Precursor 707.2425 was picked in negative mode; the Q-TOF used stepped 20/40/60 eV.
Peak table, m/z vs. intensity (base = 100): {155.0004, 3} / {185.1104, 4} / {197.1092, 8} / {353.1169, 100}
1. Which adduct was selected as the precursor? [2M-H]-
2. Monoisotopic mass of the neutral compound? 354.1247
3. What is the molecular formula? C19H19ClN4O
4. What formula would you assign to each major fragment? 353.1169 C19H18ClN4O-, 197.1092 C13H13N2-, 155.0004 C6H4ClN2O-
5. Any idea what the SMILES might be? O=C(c1ccc(Cl)cn1)N1CCC(Cc2nc3ccccc3[nH]2)CC1
6. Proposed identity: 2-{[1-(5-chloropyridine-2-carbonyl)piperidin-4-yl]methyl}-1H-1,3-benzodiazole
